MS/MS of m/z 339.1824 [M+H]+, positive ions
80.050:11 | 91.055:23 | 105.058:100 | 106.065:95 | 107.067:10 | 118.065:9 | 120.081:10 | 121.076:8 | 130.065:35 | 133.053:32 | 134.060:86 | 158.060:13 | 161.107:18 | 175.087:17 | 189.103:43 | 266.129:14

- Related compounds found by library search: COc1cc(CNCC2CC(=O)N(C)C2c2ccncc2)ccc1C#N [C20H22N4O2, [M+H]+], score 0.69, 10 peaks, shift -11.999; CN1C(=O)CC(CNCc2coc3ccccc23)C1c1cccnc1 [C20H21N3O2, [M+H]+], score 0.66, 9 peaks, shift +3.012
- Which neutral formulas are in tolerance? C10H24FN8O2P (+2.2 ppm), C19H22N4O2 (+2.5 ppm), C15H28ClFN2O3 (-6.3 ppm); 38 CHNOPSFCl formulas within 10 ppm
- Determine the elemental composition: C19H22N4O2
- MS2 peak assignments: 134.060 C8H8NO+, 106.065 C7H8N+, 105.058 C7H7N+
- In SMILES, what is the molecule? CN1C(=O)CC(CNCc2ccc(C(N)=O)cc2)C1c1ccncc1
- Instrument: Bruker timsTOF Pro 2
- Collision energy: 40 eV
- CCS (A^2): 175.4
